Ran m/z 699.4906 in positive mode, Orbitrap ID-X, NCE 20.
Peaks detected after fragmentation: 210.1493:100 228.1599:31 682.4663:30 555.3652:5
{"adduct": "[M+NH4]+", "formula": "C36H63N3O9", "smiles": "CCC(C)C1C(=O)OC(C(C)C)C(=O)N(C)C(C(C)CC)C(=O)OC(C(C)C)C(=O)N(C)C(C(C)CC)C(=O)OC(C(C)C)C(=O)N1C", "name": "Enniatin A", "main_family": "Nectriaceae"}
